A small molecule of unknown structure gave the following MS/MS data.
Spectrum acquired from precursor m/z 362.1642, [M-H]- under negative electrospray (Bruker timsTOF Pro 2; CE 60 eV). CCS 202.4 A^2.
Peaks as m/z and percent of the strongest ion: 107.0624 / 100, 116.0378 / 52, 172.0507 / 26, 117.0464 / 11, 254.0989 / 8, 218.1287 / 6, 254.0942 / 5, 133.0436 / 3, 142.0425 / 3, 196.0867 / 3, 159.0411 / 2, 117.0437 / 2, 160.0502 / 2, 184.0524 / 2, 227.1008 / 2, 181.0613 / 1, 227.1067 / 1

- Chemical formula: C20H21N5O2
- Annotated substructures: amide; benzene ring; pyridine; piperidine; imidazole
- Inferred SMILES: Cc1ccc(NC(=O)C2CCN(C(=O)c3ccc4[nH]cnc4c3)CC2)nc1
- Which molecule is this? 1-(1H-1,3-benzodiazole-5-carbonyl)-N-(5-methylpyridin-2-yl)piperidine-4-carboxamide
